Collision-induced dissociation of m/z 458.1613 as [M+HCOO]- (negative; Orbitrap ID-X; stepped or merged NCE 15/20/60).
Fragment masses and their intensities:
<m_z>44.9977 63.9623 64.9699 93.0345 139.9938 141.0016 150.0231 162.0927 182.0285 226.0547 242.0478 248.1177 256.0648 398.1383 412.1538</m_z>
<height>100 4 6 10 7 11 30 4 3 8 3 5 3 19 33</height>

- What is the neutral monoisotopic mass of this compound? 413.1621
- Assign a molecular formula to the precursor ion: C19H28N3O8S-
- Label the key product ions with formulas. 412.1538 C18H26N3O6S-, 398.1383 C17H24N3O6S-, 150.0231 C4H8NO3S-
- Peak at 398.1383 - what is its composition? C17H24N3O6S-
- List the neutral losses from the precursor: CH2O2 (formic acid from the adduct) to 412.1538
- Top-ranked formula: C18H27N3O6S
- Count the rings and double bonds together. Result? 7
- What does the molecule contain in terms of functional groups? amide, methoxy, tertiary amine, sulfonamide, benzene ring, morpholine
- Which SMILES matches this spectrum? C1CN(CCNC(=O)c2cc(S(=O)(=O)N3CCOCC3)ccc2OC)CCO1
- What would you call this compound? 2-methoxy-N-[2-(4-morpholinyl)ethyl]-5-(4-morpholinylsulfonyl)benzamide
